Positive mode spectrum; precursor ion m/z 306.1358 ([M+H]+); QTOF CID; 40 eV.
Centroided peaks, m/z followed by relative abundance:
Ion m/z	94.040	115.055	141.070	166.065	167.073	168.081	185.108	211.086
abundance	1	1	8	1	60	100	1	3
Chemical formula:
C17H15N5O
Candidate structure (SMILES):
Nc1nccnc1C(=O)NC(c1ccccc1)c1cccnc1
